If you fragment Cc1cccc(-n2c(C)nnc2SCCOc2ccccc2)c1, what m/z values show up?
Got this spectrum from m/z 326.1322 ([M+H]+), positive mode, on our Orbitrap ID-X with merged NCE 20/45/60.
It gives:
#1 42.034,5
#2 91.054,9 C7H7+
#3 93.070,9 C7H9+
#4 95.049,10 C6H7O+
#5 121.065,10 C8H9O+
#6 136.022,5
#7 163.033,10
#8 204.059,24 C10H10N3S+
#9 205.067,9
#10 206.075,33 C10H12N3S+
#11 232.091,22 C12H14N3S+
#12 326.132,100 C18H20N3OS+
